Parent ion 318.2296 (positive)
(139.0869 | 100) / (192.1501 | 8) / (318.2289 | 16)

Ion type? [M+H]+
Possible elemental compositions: C17H27N5O (+2.4 ppm), C16H31NO5 (+6.6 ppm), C14H31N5OS (-8.2 ppm); 8 CHNOPSFCl formulas within 10 ppm
Molecular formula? C17H27N5O
Interpret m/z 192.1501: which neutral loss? C6H10N2O
Structure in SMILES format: Cc1cc(CN(C)CC2CCCN(C)C2c2ccnn2C)no1
Which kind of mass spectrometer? Bruker timsTOF Pro 2
Energy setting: 20 eV
CCS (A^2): 172.9
